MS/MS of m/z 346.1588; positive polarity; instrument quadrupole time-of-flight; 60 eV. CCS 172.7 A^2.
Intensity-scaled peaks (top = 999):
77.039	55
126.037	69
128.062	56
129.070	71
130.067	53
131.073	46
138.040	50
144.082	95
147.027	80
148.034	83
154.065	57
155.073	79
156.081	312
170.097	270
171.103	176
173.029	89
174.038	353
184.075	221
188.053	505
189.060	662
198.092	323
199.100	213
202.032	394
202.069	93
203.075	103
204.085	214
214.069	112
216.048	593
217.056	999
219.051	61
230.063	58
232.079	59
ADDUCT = [M+H]+
PRECURSOR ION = C18H24N3O2S+
FORMULA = C18H23N3O2S
RDBE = 9
GROUPS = amide; lactam; thiophene
SMILES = Cc1sc(-n2c(C)ccc2C)c(C(=O)N2CCNC(=O)CC2)c1C
NAME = 1-[2-(2,5-dimethyl-1H-pyrrol-1-yl)-4,5-dimethylthiophene-3-carbonyl]-1,4-diazepan-5-one
